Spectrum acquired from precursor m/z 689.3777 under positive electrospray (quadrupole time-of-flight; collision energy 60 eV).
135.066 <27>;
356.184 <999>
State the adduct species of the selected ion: [2M+Na]+. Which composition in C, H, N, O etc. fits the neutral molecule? C19H27NO4. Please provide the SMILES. C1CCC(C2COCCC2O)N1C(=O)COc1ccc(CC)cc1.
